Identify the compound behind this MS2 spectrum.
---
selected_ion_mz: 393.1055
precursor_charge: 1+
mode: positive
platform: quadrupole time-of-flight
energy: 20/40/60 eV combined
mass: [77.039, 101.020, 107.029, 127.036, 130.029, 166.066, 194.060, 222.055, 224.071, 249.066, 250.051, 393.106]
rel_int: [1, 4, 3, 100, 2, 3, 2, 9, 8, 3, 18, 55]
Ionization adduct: [M+H]+
What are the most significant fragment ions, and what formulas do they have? 250.051 C15H8NO3+, 222.055 C14H8NO2+, 127.036 C7H5F2+
m/z 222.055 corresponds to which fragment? C14H8NO2+
What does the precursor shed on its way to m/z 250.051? C7H7F2N
From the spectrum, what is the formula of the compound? C22H14F2N2O3
Hydrogen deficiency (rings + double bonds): 16
Structural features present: amide, imide, benzene ring, aryl fluoride
Annotated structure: O=C(NCc1cc(F)ccc1F)c1cccc(N2C(=O)c3ccccc3C2=O)c1
